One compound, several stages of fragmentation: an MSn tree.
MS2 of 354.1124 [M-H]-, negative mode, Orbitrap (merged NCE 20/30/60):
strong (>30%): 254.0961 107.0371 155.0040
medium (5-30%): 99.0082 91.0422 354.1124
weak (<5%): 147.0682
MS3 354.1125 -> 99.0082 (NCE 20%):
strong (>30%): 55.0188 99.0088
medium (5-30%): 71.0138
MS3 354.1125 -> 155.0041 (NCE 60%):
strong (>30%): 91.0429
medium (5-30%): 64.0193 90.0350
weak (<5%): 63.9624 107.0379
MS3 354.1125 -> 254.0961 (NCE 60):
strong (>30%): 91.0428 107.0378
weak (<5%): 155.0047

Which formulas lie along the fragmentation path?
C15H20N3O5S- -(C11H17N3O2S)-> C4H3O3-
C15H20N3O5S- -(C9H15N2O3)-> C6H5NO2S-
C15H20N3O5S- -(C4H4O3)-> C11H16N3O2S-
Formula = C15H21N3O5S
Smiles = CN1CCN(S(=O)(=O)c2ccc(NC(=O)CCC(=O)O)cc2)CC1
